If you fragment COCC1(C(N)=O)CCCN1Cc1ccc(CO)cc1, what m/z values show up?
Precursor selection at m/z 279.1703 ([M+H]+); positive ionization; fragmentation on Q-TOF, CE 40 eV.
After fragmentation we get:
mz 77.039 intens 57; mz 79.054 intens 5; mz 80.050 intens 2; mz 82.066 intens 3; mz 91.055 intens 63; mz 93.071 intens 100; mz 103.055 intens 4; mz 114.092 intens 12; mz 121.066 intens 94; mz 234.148 intens 3
